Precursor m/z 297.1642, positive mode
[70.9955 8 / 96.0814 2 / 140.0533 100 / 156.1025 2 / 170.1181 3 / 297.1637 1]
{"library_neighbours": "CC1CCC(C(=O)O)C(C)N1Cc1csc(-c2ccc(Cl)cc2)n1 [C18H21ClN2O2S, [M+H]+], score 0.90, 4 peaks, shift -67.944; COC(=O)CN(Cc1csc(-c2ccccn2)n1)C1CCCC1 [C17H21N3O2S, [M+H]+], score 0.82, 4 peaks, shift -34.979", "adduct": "[M+H]+", "candidate_formulas": "C13H18F2N6 (+2.8 ppm), C15H24N2O2S (+3.6 ppm), C11H24N2O7 (-4.8 ppm), C13H26FO4P (+5.6 ppm); 24 CHNOPSFCl formulas within 10 ppm", "formula": "C15H24N2O2S", "smiles": "CC(C)c1nc(CN2CCCC(CCC(=O)O)C2)cs1", "instrument": "Bruker timsTOF Pro 2", "collision_energy": "40 eV", "ccs": "169.0"}
